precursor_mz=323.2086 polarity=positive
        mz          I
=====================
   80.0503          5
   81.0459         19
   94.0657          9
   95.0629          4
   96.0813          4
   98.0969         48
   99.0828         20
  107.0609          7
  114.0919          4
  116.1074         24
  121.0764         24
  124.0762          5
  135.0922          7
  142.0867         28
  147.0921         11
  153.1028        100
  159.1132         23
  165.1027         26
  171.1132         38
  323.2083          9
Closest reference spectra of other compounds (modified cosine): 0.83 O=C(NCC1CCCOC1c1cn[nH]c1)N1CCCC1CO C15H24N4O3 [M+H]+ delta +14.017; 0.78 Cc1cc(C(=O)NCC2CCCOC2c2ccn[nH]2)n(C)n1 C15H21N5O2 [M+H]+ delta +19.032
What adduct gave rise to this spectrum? [M+H]+
Mass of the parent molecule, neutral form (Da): 322.2005
Formula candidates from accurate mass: C16H26N4O3 (+2.6 ppm), C15H30O7 (+6.7 ppm), C16H29ClF2N2 (+8.0 ppm); 17 CHNOPSFCl formulas within 10 ppm
Elemental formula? C16H26N4O3
Functional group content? alcohol; urea; piperidine; pyrazole
Structure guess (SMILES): CC1C(O)CCCN1C(=O)NCC1CCCOC1c1cn[nH]c1
MS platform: Bruker timsTOF Pro 2
Which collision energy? stepped 20/40/60 eV
Collision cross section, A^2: 178.3
